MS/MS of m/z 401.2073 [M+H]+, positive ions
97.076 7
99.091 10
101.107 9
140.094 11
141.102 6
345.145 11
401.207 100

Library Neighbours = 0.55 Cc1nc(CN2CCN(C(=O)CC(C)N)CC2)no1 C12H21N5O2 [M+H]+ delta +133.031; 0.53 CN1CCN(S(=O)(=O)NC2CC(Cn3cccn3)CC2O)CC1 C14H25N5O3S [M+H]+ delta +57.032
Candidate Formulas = C22H28N2O5 (+0.5 ppm), C20H30F2N2O2S (+1.0 ppm), C15H34ClN4O4P (-1.5 ppm); 42 CHNOPSFCl formulas within 5 ppm
Formula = C22H28N2O5
Rdbe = 10
Smiles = Cc1cc(=O)oc2c3c(cc(OCC(=O)N4CCN(C)CC4)c12)OC(C)(C)CC3
Name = 4,8,8-trimethyl-5-[2-(4-methyl-1-piperazinyl)-2-oxoethoxy]-9,10-dihydro-2H,8H-pyrano[2,3-f]chromen-2-one
Instrument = Orbitrap ID-X
Collision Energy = 20% (normalized)
